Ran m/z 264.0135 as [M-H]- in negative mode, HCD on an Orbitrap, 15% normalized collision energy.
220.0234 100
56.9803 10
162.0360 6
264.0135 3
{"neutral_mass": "265.0209", "candidate_formulas": "C12H8FNO3S (-0.4 ppm), C7H9ClFN5OS (+2.8 ppm), C6H14Cl2FN3OS (-4.1 ppm), C7H8F5NO2S (+4.5 ppm); 19 CHNOPSFCl formulas within 5 ppm", "formula": "C12H8FNO3S", "fragments": "220.0234 C11H7FNOS-", "neutral_losses": "CO2 (carbon dioxide) to 220.0234", "smiles": "O=C(O)c1cnc(C=Cc2ccc(O)c(F)c2)s1"}
